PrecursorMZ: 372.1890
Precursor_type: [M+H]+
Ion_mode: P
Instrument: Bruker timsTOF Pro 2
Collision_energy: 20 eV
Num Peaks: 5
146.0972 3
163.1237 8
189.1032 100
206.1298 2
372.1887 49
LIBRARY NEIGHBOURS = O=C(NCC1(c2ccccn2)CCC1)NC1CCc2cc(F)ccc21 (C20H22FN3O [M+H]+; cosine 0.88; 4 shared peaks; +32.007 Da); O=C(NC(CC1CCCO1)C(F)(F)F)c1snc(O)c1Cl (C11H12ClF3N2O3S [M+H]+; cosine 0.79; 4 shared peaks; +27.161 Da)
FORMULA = C21H23F2N3O
FRAGMENTS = 189.1032 C11H13N2O+
GROUPS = urea, benzene ring, pyridine, piperidine, aryl fluoride
SMILES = O=C(NCC1(c2ccc(F)cc2F)CC1)N1CCC(c2ccccn2)CC1
